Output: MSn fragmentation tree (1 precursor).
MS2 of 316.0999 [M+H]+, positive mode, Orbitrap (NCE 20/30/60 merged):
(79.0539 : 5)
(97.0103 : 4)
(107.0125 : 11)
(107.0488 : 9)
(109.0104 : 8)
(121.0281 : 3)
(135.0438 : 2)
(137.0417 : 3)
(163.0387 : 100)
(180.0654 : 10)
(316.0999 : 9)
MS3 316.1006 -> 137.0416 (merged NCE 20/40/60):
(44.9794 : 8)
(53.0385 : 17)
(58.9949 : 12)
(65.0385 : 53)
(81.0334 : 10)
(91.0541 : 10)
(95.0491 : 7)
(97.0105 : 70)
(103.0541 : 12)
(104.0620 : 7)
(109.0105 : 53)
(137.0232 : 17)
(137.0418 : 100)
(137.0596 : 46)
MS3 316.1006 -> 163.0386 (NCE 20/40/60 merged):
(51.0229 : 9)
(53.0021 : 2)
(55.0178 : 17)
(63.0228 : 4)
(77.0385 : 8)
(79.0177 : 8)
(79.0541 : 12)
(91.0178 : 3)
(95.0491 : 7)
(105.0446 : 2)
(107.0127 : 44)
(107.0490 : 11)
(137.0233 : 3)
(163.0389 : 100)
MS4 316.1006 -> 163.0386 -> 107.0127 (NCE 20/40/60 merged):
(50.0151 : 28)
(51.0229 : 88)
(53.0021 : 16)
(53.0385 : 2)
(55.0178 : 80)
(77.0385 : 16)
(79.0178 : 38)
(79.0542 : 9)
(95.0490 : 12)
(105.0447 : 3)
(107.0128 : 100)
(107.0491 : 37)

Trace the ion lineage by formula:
C17H18NO3S+ -(C9H9NO3)-> C8H9S+
C17H18NO3S+ -(C8H11NS)-> C9H7O3+ -(C3H4O)-> C6H3O2+
Q: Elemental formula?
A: C17H17NO3S
Q: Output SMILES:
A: O=C(NCC1(c2ccsc2)CC1)c1cccc2c1OCCO2
